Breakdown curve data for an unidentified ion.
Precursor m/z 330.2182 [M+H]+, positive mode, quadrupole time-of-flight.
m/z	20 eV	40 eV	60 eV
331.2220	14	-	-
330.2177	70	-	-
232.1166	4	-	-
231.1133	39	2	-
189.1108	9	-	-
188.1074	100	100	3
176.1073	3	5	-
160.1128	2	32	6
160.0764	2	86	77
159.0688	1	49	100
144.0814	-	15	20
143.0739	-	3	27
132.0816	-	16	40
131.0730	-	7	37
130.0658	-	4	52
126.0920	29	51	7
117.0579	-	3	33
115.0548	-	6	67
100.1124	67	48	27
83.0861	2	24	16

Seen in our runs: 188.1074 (C12H14NO+) tops the low-energy scan, 159.0688 (C10H9NO+) tops the high-energy scan.
Exercise: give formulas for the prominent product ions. 231.1133 C13H15N2O2+, 188.1074 C12H14NO+, 160.1128 C11H14N+, 160.0764 C10H10NO+, 159.0688 C10H9NO+, 144.0814 C10H10N+, 143.0739 C10H9N+, 132.0816 C9H10N+. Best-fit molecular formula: C19H27N3O2. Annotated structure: c1(OCC)cccc2[nH]cc(CCNC(=O)N3CCCC(C)C3)c12.
